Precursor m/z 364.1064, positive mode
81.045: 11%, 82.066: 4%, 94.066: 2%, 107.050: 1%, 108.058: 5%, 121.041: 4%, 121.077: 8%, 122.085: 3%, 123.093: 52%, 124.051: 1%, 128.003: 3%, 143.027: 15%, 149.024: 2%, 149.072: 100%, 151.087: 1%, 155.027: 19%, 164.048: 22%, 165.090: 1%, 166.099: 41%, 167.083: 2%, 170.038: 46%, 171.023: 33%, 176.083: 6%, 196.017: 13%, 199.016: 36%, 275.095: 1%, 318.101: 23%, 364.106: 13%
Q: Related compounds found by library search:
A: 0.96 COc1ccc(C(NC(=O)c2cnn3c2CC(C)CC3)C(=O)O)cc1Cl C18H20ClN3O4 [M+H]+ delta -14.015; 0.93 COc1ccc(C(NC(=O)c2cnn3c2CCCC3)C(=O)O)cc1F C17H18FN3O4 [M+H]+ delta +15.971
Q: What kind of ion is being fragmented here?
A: [M+H]+
Q: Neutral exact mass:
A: 363.0986
Q: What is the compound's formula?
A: C17H18ClN3O4
Q: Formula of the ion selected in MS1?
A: C17H19ClN3O4+
Q: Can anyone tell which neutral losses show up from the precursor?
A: CH2O2 (formic acid (or H2O + CO)) to 318.101
Q: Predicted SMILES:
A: COc1ccc(C(NC(=O)c2cnn3c2CCCC3)C(=O)O)cc1Cl
Q: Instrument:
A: Bruker timsTOF Pro 2
Q: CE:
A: 40 eV
Q: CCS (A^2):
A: 195.2
